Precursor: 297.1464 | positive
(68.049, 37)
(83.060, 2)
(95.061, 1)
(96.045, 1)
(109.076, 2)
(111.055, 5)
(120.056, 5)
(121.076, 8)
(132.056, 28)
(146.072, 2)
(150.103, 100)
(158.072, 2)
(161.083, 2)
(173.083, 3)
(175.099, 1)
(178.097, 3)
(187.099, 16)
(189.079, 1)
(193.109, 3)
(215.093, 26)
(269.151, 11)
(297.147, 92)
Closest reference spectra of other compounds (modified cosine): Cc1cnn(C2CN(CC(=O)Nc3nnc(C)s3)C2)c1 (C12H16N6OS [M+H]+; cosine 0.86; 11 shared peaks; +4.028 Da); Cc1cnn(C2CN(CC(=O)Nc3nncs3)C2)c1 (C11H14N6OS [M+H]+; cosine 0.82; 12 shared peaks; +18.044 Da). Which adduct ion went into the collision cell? [M+H]+. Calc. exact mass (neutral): 296.1386. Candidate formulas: C15H16N6O (+1.9 ppm), C14H20F4O2 (-2.8 ppm), C17H22F2S (-6.4 ppm); 31 CHNOPSFCl formulas within 10 ppm. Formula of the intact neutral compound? C15H16N6O. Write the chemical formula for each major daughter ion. 269.151 C14H17N6+, 215.093 C11H11N4O+, 187.099 C10H11N4+, 150.103 C8H12N3+, 132.056 C7H6N3+, 121.076 C7H9N2+, 120.056 C6H6N3+, 68.049 C4H6N+. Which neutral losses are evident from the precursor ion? CO (carbon monoxide) to 269.151. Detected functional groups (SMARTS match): tertiary amine; pyridine; pyrazole. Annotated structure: Cc1cnn(C2CN(Cc3nc(-c4cccnc4)no3)C2)c1. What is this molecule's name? 3-(5-{[3-(4-methyl-1H-pyrazol-1-yl)azetidin-1-yl]methyl}-1,2,4-oxadiazol-3-yl)pyridine. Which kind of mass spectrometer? Bruker timsTOF Pro 2. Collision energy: 20 eV. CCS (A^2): 166.3.
